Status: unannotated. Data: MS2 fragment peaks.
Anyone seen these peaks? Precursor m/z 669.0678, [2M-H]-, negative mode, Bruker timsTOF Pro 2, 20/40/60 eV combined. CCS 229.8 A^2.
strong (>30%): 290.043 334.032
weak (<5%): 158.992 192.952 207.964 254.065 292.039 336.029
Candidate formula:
C13H15ClFNO4S
Propose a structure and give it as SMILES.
CCC1C(C(=O)O)CCN1S(=O)(=O)c1ccc(F)cc1Cl
